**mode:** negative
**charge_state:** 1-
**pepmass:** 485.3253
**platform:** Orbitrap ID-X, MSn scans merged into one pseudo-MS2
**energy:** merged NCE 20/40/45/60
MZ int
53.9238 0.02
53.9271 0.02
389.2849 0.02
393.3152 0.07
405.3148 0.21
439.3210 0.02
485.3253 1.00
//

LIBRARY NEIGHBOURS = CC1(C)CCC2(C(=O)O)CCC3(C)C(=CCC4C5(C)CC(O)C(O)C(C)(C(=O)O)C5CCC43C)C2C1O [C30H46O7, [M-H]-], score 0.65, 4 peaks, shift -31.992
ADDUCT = [M-H]-
FORMULA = C30H46O5
NP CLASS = Terpenoids / Triterpenoids / Oleanane triterpenoids
GROUPS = carboxylic acid; aldehyde; alcohol
SMILES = CC12CC(O)C3(C(=O)O)CCC(C)(C)CC3C1=CCC1C3(C)CCC(O)C(C)(C=O)C3CCC12C
NAME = Quillaic acid
REPORTED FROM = Quillaja saponaria
